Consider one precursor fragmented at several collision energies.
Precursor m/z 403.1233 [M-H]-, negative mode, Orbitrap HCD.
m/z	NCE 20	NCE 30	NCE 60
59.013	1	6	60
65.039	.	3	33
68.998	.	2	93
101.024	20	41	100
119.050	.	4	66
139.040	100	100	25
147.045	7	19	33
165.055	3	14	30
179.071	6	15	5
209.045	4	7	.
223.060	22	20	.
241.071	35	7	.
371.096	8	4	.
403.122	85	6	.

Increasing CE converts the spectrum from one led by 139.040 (C7H7O3-) to one led by 101.024 (C4H5O3-).
Anyone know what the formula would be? C17H24O11. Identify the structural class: Lipids and lipid-like molecules > Prenol lipids > Terpene glycosides. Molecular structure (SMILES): COC(=O)C1=COC(OC2OC(CO)C(O)C(O)C2O)C2C(C(=O)O)CCC12. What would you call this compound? 11-Methylforsythide. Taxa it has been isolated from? Forsythia europaea.
